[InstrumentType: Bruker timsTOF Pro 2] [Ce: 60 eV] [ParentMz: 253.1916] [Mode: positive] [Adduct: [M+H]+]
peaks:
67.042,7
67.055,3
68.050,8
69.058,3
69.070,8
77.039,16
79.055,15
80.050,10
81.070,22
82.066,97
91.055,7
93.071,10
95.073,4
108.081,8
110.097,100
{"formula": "C14H24N2O2", "name": "rac-(3aR,6aS)-N-[3-(2-hydroxyethyl)cyclobutyl]-octahydrocyclopenta[b]pyrrole-3a-carboxamide", "smiles": "O=C(NC1CC(CCO)C1)C12CCCC1NCC2"}
